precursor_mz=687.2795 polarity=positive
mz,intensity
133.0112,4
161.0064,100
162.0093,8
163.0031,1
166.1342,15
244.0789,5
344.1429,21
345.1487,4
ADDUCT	[2M+H]+
FORMULA	C18H21N3O2S
FRAGMENTS	344.1429 C18H22N3O2S+; 244.0789 C14H14NOS+; 166.1342 C9H16N3+; 161.0064 C9H5OS+; 133.0112 C8H5S+
RDBE	10
GROUPS	amide; urea; benzene ring; piperidine; thiophene
SMILES	O=C(c1ccc2sccc2c1)N1CCC(N2CCCNC2=O)CC1
INSTRUMENT	Bruker timsTOF Pro 2
COLLISION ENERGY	60 eV
CCS	257.2
